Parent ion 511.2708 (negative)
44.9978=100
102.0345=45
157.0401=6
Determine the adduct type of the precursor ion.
[M+HCOO]-
Which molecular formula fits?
C30H34N4O
Major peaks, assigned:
157.0401 C9H5N2O-, 102.0345 C7H4N-
What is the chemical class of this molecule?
Organoheterocyclic compounds > Diazinanes > Piperazines
Can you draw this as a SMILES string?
c1cc(C#N)ccc1CNC(=O)CCCCCN1CCN(c2ccccc2-c2ccccc2)CC1
MS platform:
Orbitrap ID-X
Collision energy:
60% (normalized)
